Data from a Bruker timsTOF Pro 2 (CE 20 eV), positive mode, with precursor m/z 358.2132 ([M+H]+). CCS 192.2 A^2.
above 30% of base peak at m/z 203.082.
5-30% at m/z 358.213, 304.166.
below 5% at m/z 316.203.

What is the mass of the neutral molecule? 357.2052
Which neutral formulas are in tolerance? C20H27N3O3 (+1.9 ppm), C17H34ClF2NS (-2.6 ppm), C15H28ClN7O (+4.3 ppm), C15H33FNO5P (-5.9 ppm), C18H26F3N3O (+8.8 ppm); 41 CHNOPSFCl formulas within 10 ppm
State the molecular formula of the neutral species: C20H27N3O3
Fragment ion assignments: 304.166 C16H22N3O3+, 203.082 C11H11N2O2+
Give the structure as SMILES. C(=O)(c1ccc2c(c1)NC(=O)CCN2C)N1CCCC(OCC2CC2)C1
